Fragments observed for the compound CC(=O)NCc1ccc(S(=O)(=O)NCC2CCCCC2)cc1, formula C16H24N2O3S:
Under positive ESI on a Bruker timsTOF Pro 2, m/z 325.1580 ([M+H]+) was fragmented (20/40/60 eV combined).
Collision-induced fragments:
+++ (over 30%): 106.0654 [C7H8N+] / 148.0761 [C9H10NO+] / 202.1592 / 212.0380 [C9H10NO3S+] / 229.0644 [C9H13N2O3S+]
++ (5 to 30%): 77.0381 [C6H5+] / 79.0539 [C6H7+] / 89.0386 [C7H5+] / 91.0542 [C7H7+] / 97.1013 [C7H13+] / 107.0494 / 122.0603 / 164.0708 / 170.0275 [C7H8NO2S+] / 230.0628 / 231.0612 / 325.1583 [C16H25N2O3S+]
+ (up to 5%): 94.0649 / 95.0496 / 214.0358
CCS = 180.0
